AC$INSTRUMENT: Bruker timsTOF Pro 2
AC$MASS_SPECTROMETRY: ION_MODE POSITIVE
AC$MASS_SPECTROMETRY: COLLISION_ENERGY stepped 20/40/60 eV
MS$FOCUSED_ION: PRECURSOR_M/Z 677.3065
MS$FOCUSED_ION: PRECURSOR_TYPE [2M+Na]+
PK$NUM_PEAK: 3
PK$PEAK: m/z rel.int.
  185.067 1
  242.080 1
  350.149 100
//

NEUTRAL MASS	327.1583
FORMULA	C18H21N3O3
SMILES	COCc1cccc(C(=O)NCCC(=O)Nc2ccc(C)cn2)c1
